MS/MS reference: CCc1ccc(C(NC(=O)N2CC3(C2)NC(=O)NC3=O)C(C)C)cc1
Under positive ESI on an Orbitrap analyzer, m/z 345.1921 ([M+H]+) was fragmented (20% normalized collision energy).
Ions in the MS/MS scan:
- S (30-100%): 161.1324 [C12H17+]
- M (5-30%): 142.0610 [C5H8N3O2+]; 119.0855 [C9H11+]
- W (0-5%): 239.1136 [C10H15N4O3+]; 185.0669 [C6H9N4O3+]
